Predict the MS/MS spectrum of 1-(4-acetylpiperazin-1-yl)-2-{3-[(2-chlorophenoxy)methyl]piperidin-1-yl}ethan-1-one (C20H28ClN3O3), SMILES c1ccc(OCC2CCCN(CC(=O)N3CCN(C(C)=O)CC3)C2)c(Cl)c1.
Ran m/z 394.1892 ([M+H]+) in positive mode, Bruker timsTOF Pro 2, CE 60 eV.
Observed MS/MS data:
# > 30 %
238.099 [C13H17ClNO+], 110.097 [C7H12N+], 96.081 [C6H10N+], 82.066 [C5H8N+]
# 5–30 %
141.010 [C7H6ClO+], 95.073 [C6H9N+]
Ion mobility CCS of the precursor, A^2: 195.0
